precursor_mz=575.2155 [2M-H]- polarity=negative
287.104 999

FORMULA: C15H16N2O4
FRAGMENTS: 287.104 C15H15N2O4-
INSTRUMENT: Bruker timsTOF Pro 2
COLLISION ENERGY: 20 eV
CCS: 230.7
